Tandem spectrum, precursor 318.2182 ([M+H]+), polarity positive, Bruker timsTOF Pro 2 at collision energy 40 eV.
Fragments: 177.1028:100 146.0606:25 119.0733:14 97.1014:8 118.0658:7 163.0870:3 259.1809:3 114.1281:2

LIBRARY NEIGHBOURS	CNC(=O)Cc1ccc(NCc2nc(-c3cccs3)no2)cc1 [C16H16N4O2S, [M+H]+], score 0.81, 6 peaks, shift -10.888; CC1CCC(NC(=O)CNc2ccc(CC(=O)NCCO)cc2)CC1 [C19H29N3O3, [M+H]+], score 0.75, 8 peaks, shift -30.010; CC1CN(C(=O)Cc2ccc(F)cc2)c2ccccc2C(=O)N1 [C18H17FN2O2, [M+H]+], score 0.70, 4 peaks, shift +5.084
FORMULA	C18H27N3O2
RDBE	7
SMILES	CNC(=O)Cc1ccc(NCC(=O)NC2CCCCC2C)cc1
